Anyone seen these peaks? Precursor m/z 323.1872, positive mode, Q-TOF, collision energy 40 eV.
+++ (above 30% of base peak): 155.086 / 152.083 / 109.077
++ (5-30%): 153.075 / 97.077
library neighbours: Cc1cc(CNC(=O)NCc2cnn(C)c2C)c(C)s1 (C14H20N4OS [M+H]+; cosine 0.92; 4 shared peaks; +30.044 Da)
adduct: [M+H]+
formula: C19H22N4O
fragments: 155.086 C12H11+; 152.083 C7H10N3O+; 109.077 C6H9N2+; 97.077 C5H9N2+
rdbe: 11
groups: urea; benzene ring; pyrazole
smiles: Cc1c(CNC(=O)NC(C)c2ccc3ccccc3c2)cnn1C
